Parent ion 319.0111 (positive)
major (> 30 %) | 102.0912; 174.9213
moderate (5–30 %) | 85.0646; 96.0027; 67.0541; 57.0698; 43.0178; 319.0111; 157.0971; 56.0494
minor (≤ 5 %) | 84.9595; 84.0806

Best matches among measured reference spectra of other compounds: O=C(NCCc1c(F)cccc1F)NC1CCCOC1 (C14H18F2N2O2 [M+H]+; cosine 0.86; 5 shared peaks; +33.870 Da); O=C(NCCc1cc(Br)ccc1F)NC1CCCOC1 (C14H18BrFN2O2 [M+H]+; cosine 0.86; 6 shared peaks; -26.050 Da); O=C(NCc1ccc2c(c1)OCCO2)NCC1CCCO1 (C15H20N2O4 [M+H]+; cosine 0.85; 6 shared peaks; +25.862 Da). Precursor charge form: [M+H]+. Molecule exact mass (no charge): 318.0038. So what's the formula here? C11H15BrN2O2S. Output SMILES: O=C(NCc1ccc(Br)s1)NCC1CCCO1. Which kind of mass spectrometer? Orbitrap ID-X. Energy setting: merged NCE 15/20/60.
